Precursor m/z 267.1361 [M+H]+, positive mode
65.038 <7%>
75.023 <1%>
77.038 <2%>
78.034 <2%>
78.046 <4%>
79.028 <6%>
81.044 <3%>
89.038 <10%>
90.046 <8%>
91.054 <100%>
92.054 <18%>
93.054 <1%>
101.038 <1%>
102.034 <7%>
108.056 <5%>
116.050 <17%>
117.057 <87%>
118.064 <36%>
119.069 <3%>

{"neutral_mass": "266.1280", "formula": "C14H14N6", "fragments": "117.057 C8H7N+; 116.050 C8H6N+; 91.054 C7H7+; 90.046 C7H6+; 89.038 C7H5+", "groups": "benzene ring, pyrimidine", "smiles": "C(Nc1ncccn1)c1ccc(-n2cncn2)c(C)c1", "instrument": "Bruker timsTOF Pro 2", "collision_energy": "60 eV", "ccs": "163.8"}
